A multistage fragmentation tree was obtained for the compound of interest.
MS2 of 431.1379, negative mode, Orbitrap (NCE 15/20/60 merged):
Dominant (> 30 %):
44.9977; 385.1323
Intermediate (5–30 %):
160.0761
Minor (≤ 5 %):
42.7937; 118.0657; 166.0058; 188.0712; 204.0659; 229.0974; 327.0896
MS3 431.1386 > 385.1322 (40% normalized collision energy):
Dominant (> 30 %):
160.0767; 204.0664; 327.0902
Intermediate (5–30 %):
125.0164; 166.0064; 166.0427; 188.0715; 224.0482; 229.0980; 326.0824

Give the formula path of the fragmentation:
C22H24ClN2O5- -(CH2O2)-> C21H22ClN2O3-
{"adduct": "[M+HCOO]-", "formula": "C21H23ClN2O3", "smiles": "O=C1CCCc2cc(C(=O)N(CCCO)Cc3cccc(Cl)c3)ccc2N1"}
